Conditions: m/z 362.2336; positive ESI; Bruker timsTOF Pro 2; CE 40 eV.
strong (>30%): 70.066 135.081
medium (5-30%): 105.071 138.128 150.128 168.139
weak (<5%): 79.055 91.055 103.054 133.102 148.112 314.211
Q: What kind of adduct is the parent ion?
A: [M+H]+
Q: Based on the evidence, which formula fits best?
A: C21H31NO4
Q: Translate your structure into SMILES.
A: C1COCC(C2CCCN2C(=O)CC(C)c2ccc(OC)cc2)C1(C)O
Q: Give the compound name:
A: 1-[2-(4-hydroxy-4-methyloxan-3-yl)pyrrolidin-1-yl]-3-(4-methoxyphenyl)butan-1-one
